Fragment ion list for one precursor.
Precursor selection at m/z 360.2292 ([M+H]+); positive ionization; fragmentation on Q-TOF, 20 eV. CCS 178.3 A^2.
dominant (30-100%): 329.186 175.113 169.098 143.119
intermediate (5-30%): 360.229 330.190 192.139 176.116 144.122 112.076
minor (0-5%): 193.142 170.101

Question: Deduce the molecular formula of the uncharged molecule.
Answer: C20H29N3O3
Question: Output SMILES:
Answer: CNC(=O)C1CCCC1NC(=O)NCC1CCCc2cc(OC)ccc21
